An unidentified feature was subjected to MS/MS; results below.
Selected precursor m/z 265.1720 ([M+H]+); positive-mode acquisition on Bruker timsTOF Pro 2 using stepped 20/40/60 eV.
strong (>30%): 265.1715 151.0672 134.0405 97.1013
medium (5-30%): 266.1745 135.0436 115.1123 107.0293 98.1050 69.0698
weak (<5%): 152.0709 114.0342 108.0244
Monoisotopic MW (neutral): 264.1638
What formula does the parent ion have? C15H22FN2O+
Major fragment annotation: 151.0672 C8H8FN2+; 134.0405 C8H5FN+; 97.1013 C7H13+
Write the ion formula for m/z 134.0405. C8H5FN+
Assign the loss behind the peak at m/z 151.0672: C7H14O
Candidate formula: C15H21FN2O
Sum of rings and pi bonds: 6
Substructures: alcohol; secondary amine; nitrile; benzene ring; aryl fluoride
Translate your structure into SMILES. CC(C)(C)C(CCO)NCc1ccc(F)c(C#N)c1
Structure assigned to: 2-fluoro-5-{[(1-hydroxy-4,4-dimethylpentan-3-yl)amino]methyl}benzonitrile
